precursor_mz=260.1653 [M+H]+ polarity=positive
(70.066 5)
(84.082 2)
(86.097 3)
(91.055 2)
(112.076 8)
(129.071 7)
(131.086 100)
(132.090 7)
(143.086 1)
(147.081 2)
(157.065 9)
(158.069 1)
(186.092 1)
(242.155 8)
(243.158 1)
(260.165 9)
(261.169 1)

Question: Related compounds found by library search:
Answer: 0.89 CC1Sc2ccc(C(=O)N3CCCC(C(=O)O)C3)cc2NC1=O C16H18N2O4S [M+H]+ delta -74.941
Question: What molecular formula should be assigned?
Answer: C16H21NO2
Question: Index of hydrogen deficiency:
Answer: 7
Question: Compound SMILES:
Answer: C=CCCCNC(=O)C1(O)CCc2ccccc2C1
Question: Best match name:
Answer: 2-hydroxy-N-(pent-4-en-1-yl)-1,2,3,4-tetrahydronaphthalene-2-carboxamide
Question: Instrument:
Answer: Bruker timsTOF Pro 2
Question: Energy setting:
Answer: 20 eV
Question: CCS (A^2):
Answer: 159.0
